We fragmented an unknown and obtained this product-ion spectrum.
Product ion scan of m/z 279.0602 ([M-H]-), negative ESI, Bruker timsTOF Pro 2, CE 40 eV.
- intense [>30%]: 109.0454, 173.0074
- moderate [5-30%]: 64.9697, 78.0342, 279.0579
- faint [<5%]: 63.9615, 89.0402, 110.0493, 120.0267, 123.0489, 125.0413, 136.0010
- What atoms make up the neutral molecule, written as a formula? C13H13FN2O2S
- Elucidated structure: Cc1cc(S(=O)(=O)NCc2cccnc2)ccc1F
- Structure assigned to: 4-fluoro-3-methyl-N-[(pyridin-3-yl)methyl]benzene-1-sulfonamide
